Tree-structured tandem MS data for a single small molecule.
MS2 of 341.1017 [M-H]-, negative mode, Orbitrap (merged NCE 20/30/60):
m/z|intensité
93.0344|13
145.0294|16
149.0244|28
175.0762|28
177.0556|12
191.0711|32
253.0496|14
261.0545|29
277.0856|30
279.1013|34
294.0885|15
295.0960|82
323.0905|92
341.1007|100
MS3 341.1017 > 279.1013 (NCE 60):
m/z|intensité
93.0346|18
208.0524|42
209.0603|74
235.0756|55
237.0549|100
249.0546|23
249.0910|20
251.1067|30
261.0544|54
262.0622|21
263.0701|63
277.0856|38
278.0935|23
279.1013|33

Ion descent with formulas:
C19H17O6- -(CH2O3)-> C18H15O3-
Question: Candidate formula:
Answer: C19H18O6
Question: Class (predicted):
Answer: Benzenoids / Tetralins
Question: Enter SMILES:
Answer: CC1CC(=O)C2=C(C1)C1OC1C1(O)C2C(=O)c2cccc(O)c2C1O
Question: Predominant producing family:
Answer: Streptomycetaceae
